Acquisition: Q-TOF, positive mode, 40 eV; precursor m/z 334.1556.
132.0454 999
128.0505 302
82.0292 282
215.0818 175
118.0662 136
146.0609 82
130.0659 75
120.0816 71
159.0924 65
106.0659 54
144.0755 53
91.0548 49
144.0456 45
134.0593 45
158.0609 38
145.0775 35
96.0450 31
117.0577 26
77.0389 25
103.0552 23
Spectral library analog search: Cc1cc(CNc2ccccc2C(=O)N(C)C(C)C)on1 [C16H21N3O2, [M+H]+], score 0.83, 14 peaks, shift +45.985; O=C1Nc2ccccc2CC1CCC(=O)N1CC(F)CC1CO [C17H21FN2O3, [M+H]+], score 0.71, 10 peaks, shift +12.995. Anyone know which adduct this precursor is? [M+H]+. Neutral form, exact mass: 333.1477. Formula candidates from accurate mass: C20H19N3O2 (+1.8 ppm), C9H22ClF2N7O2 (-2.5 ppm), C8H25FN7O2PS (-8.7 ppm); 47 CHNOPSFCl formulas within 10 ppm. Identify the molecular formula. C20H19N3O2. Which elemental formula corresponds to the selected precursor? C20H20N3O2+. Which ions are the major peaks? 215.0818 C12H11N2O2+; 132.0454 C8H6NO+; 128.0505 C9H6N+; 118.0662 C8H8N+; 82.0292 C4H4NO+. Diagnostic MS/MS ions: 91.0548 = benzyl/tropylium. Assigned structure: Cc1cc(C(=O)Nc2ccccc2CN2CCc3ccccc32)on1.
